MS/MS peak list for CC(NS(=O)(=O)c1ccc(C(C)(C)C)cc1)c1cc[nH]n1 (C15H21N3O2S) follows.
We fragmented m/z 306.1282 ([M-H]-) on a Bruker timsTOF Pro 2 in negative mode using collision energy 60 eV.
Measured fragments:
big peaks (30-100%): 132.082,196.044 [C9H10NO2S-]
mid-size peaks (5-30%): 77.965 [NO2S-],78.972 [HNO2S-],79.980 [H2NO2S-],148.113,212.076 [C10H14NO2S-]
small peaks (0-5%): 149.095
